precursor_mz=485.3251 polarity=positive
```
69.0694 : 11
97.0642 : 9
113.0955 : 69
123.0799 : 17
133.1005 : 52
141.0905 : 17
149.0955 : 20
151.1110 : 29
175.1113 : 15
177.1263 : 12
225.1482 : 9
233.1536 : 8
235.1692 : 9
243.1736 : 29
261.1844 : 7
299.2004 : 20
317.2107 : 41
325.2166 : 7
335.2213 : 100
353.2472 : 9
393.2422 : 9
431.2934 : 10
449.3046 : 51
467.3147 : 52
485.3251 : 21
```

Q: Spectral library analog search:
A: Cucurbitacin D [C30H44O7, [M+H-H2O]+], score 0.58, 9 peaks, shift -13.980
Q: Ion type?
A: [M+H-2H2O]+
Q: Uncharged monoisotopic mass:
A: 520.3400
Q: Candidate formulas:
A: C30H48O7 (-2.0 ppm), C24H46F2N6O2S (+3.6 ppm), C31H52O2S2 (-3.7 ppm), C23H45F5N4O3 (-4.3 ppm); 52 CHNOPSFCl formulas within 5 ppm
Q: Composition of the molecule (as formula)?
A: C30H48O7
Q: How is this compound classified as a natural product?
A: Terpenoids > Triterpenoids
Q: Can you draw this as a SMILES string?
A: CC(C)(O)CCC(=O)C(C)(O)C1C(O)CC2(C)C3CC=C4C(CC(O)C(O)C4(C)C)C3(C)C(=O)CC12C
Q: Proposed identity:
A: Cucurbitacin IIb
Q: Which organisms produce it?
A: Hemsleya pengxianensis, Hemsleya macrosperma and 4 more
Q: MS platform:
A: Orbitrap ID-X
Q: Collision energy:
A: NCE 20
